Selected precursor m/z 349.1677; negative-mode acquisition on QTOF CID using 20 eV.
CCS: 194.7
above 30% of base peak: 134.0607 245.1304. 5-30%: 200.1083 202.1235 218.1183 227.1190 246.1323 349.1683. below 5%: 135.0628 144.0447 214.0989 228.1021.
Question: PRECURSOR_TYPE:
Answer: [M-H]-
Question: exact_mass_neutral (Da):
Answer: 350.1743
Question: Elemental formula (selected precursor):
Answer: C20H21N4O2-
Question: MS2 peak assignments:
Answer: 202.1235 C13H16NO-; 134.0607 C8H8NO-
Question: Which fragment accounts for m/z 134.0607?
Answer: C8H8NO-
Question: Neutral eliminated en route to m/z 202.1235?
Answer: C7H5N3O
Question: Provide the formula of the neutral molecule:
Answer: C20H22N4O2
Question: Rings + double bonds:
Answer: 12
Question: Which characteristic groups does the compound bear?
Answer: amide, benzene ring, pyridine
Question: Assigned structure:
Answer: Cc1ccccc1C(=O)NC(CC(C)C)c1nc(-c2ccncc2)no1
Question: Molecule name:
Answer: 2-methyl-N-{3-methyl-1-[3-(pyridin-4-yl)-1,2,4-oxadiazol-5-yl]butyl}benzamide
